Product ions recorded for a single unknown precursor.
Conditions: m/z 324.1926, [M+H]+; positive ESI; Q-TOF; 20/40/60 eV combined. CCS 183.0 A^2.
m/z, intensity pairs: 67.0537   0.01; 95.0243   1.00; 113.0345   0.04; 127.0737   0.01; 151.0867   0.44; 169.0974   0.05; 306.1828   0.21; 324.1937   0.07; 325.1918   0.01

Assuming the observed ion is [M+H]+, M is 324.1926 - 1.0073 = 323.1853 Da.
Filtering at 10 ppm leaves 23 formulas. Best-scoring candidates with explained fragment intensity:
C17H21N7 -1.6 ppm, 82%
C16H25N3O4 +2.5 ppm, 99%
C14H22FN7O -5.1 ppm, 99%
Result: C16H25N3O4 (+2.5 ppm, RDBE 6). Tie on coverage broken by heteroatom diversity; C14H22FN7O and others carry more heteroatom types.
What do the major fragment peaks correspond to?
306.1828 C16H24N3O3+, loss of water (H2O)
151.0867 C8H11N2O+, loss of C8H15NO3
95.0243 C4H3N2O+, loss of C12H23NO3
Proposed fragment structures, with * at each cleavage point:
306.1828 *C(=O)C(CNC(=O)c1cnn(C(C)(C)C)c1)C1CCOCC1
151.0867 *C(=O)c1cnn(C(C)(C)C)c1
95.0243 *C(=O)c1cnn(*)c1
The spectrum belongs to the C16H25N3O4 compound C(=O)(NCC(C(=O)O)C1CCOCC1)c1cnn(C(C)(C)C)c1.
